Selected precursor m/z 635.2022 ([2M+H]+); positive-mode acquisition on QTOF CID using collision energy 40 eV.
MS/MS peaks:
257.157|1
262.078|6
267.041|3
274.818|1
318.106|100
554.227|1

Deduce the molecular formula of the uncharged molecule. C16H13F2N3O2. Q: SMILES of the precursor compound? CC1CN(C(=O)c2ncc(F)cc2F)c2ccccc2NC1=O.
